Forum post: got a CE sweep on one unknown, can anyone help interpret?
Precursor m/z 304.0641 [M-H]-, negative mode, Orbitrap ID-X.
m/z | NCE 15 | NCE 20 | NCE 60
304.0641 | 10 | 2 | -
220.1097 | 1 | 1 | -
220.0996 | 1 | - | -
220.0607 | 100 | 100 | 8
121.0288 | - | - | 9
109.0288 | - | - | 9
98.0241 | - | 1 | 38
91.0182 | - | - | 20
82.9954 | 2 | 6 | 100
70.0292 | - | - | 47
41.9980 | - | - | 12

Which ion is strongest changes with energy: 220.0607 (C11H10NO4-) at the low end, 82.9954 (C4H3S-) at the high end.
{"formula": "C15H15NO4S", "smiles": "CC(O)(CNC(=O)c1ccc2c(c1)OCO2)c1cccs1"}
